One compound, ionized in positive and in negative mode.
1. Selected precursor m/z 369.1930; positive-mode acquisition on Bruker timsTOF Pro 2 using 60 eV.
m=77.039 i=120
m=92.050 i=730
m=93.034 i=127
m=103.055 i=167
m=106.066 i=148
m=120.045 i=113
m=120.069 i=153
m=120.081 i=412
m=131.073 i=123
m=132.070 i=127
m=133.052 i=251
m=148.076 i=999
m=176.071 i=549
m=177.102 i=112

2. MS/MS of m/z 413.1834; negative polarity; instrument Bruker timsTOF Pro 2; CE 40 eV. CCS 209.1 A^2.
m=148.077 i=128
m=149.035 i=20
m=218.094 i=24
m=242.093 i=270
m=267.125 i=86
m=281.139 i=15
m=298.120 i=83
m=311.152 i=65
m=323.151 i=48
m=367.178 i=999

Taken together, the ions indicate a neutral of 368.1857 from 369.1930 as [M+H]+, 368.1852 from 413.1834 as [M+HCOO]-.
Formula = C20H24N4O3
Fragments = from the [M+H]+ precursor, 176.071 C10H10NO2+, 148.076 C9H10NO+, 120.081 C8H10N+, 120.069 C7H8N2+, 92.050 C6H6N+
Smiles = n1c(CNC(=O)c2cccc(NC(=O)CC)c2)cccc1N1CCOCC1
